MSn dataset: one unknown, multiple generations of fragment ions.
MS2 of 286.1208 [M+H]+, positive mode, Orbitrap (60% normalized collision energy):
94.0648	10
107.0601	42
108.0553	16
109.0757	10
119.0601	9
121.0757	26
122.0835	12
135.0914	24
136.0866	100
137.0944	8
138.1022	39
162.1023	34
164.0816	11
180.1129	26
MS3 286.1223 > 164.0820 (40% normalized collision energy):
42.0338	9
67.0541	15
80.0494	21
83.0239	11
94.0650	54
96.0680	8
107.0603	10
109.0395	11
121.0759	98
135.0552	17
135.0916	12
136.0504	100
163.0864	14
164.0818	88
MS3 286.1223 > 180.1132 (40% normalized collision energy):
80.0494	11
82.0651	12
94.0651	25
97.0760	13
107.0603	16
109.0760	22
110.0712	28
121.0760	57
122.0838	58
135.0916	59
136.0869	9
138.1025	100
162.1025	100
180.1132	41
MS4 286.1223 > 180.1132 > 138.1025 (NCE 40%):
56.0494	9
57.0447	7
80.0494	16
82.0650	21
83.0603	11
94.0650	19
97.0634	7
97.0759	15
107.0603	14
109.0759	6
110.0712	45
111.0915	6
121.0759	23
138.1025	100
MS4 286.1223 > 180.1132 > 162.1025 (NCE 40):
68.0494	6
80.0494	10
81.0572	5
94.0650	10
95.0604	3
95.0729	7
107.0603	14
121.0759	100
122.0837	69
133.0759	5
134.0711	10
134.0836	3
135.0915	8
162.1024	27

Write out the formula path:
C12H20N3O3S+ -(C4H10O2S)-> C8H10N3O+
C12H20N3O3S+ -(C3H6O2S)-> C9H14N3O+ -(C2H2O)-> C7H12N3+
C12H20N3O3S+ -(C3H6O2S)-> C9H14N3O+ -(H2O)-> C9H12N3+
Identify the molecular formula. C12H19N3O3S
Structure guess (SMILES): c12c(nn(C)c1NC(=O)CS(=O)(=O)C(C)C)CCC2
